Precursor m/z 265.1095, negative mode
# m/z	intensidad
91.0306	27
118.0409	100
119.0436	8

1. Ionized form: [M-H]-
2. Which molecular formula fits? C15H14N4O
3. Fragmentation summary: 118.0409 C6H4N3-
4. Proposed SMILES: Cc1ccc(NC(=O)c2ccc3nncn3c2)c(C)c1
5. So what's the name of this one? N-(2,4-dimethylphenyl)-[1,2,4]triazolo[4,3-a]pyridine-6-carboxamide
6. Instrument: Bruker timsTOF Pro 2
7. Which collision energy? 40 eV
8. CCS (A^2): 165.4
